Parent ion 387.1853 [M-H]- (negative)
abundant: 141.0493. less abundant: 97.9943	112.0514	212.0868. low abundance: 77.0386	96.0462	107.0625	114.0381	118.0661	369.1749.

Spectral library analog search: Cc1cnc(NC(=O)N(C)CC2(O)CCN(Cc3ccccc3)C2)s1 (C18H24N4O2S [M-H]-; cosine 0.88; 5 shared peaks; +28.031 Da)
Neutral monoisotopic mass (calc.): 388.1933
Neutral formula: C20H28N4O2S
Ion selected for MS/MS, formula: C20H27N4O2S-
Suggested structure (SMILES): N(C)(CC1(O)CCN(Cc2ccccc2)C1)C(=O)Nc1ncc(CCC)s1
Instrument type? Bruker timsTOF Pro 2
Which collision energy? 40 eV
CCS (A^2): 208.5
